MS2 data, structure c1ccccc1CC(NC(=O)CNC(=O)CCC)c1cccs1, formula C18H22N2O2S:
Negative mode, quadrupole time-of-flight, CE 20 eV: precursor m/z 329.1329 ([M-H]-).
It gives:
strong (>30%): 143.083 [C6H11N2O2-] 238.079 [C11H14N2O2S-] 329.134 [C18H21N2O2S-]
medium (5-30%): 259.092 [C14H15N2OS-] 125.072 [C6H9N2O-]
weak (<5%): 73.041 [C2H5N2O-]
